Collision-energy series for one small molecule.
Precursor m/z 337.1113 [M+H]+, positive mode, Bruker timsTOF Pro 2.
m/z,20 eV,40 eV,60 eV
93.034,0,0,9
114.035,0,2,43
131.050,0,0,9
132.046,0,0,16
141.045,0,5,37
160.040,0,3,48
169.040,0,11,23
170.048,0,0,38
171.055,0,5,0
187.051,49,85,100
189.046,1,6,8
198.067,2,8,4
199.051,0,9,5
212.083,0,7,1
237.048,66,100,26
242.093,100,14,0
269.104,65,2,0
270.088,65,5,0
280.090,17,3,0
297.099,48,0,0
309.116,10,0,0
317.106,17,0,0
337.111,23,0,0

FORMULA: C15H14F2N4O3
SMILES: O=C1CN(C(=O)c2c[nH]nc2-c2cccc(OC(F)F)c2)CCN1
